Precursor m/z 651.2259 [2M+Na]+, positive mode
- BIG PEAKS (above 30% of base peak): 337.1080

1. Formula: C16H15FN4O2
2. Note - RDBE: 11
3. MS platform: Bruker timsTOF Pro 2
4. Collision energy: stepped 20/40/60 eV
5. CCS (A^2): 250.9
